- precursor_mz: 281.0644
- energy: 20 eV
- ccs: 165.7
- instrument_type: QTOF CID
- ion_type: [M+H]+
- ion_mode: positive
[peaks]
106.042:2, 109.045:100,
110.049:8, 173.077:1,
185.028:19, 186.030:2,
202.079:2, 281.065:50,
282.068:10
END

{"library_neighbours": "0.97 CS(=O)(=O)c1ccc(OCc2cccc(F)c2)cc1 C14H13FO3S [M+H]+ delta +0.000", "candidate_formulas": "C14H13FO3S (+0.6 ppm), C9H13F5O2S (+5.3 ppm), C14H8N4O3 (-9.0 ppm), C12H12F4OS (+9.4 ppm); 43 CHNOPSFCl formulas within 10 ppm", "formula": "C14H13FO3S", "name": "1-[(2-fluorophenyl)methoxy]-4-methanesulfonylbenzene", "smiles": "CS(=O)(=O)c1ccc(OCc2ccccc2F)cc1"}
